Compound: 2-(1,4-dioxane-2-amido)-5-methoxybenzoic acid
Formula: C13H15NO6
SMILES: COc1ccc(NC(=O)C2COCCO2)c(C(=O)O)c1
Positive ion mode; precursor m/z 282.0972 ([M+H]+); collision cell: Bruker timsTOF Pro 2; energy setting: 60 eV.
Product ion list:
73.0292 83
77.0392 61
79.0423 99
87.0450 281
89.0399 80
90.0347 88
92.0497 49
95.0502 524
103.0422 45
107.0375 365
116.0506 35
117.0574 42
120.0451 243
122.0608 999
131.0373 69
133.0532 45
135.0319 103
146.0611 62
149.0478 89
150.0551 133
